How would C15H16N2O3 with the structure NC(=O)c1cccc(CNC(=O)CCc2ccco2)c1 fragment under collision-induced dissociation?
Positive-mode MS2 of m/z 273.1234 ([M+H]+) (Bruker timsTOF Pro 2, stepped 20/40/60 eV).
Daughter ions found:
mz:
77.0398 81.0355 95.0511 106.0667 115.0559 122.0728 131.0513 134.0612 141.0684 171.0910 183.0814 256.1005
Relative intensity:
263 272 398 281 353 33 275 614 227 138 206 999
label:
[C6H5+] [C5H5O+] [C6H7O+] [C7H8N+] - - [C9H7O+] [C8H8NO+] - - - [C15H14NO3+]
